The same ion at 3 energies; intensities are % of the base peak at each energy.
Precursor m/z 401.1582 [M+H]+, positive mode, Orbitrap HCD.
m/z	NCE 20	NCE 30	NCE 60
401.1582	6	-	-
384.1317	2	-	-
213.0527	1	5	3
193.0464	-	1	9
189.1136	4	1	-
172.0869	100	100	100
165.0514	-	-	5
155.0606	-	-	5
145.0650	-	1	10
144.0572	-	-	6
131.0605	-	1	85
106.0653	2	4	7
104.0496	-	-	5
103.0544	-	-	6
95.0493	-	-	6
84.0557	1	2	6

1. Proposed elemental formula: C21H19F3N4O
2. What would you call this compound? N-[(5-methyl-1H-1,2,4-triazol-3-yl)(phenyl)methyl]-2-[4-(trifluoromethyl)phenyl]cyclopropane-1-carboxamide
3. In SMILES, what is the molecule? Cc1nc(C(NC(=O)C2CC2c2ccc(C(F)(F)F)cc2)c2ccccc2)n[nH]1
